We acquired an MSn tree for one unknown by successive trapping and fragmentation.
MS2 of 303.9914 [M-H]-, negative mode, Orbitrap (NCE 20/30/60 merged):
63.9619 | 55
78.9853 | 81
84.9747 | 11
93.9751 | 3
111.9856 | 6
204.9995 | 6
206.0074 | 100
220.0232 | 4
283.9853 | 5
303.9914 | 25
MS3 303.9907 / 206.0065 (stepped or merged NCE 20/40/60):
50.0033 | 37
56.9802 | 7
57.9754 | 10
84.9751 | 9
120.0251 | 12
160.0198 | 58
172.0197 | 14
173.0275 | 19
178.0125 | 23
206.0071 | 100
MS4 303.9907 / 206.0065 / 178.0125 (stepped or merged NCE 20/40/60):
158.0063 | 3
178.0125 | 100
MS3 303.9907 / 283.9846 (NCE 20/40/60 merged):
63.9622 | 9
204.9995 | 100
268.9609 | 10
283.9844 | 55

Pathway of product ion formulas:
C11H8F2NO3S2-, minus FH gives C11H7FNO3S2-
formula: C11H9F2NO3S2
smiles: c1csc(NS(C)(=O)=O)c1Oc1ccc(F)cc1F
